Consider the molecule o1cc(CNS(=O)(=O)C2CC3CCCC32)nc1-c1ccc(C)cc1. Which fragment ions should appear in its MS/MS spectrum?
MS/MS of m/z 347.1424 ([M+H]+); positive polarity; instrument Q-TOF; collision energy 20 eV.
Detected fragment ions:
95.0861:17 117.0703:10 144.0811:10 172.0762:100 189.1026:8 283.1817:3 347.1432:63
CCS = 185.4
